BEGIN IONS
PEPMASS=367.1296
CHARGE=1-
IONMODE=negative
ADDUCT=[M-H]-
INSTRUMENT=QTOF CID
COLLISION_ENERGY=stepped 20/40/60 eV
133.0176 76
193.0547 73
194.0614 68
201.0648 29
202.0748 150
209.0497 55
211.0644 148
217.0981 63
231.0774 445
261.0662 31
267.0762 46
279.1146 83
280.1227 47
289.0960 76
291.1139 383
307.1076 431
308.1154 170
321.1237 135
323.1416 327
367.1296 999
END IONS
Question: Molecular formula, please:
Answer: C20H20N2O5
Question: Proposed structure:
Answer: COc1ccc(C(=O)N2CCCC2)cc1NC(=O)c1cccc(C(=O)O)c1
